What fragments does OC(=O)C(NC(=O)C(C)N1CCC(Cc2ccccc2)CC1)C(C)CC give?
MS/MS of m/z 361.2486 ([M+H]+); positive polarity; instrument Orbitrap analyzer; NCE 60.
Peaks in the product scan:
big peaks (over 30%) | 202.159 [C14H20N+]
mid-size peaks (5 to 30%) | 91.054 [C7H7+], 84.080 [C5H10N+], 58.065 [C3H8N+], 110.096 [C7H12N+], 117.070 [C9H9+]
small peaks (up to 5%) | 56.049 [C3H6N+], 145.101 [C11H13+], 131.085 [C10H11+], 72.080 [C4H10N+], 111.104 [C7H13N+], 96.081 [C6H10N+]
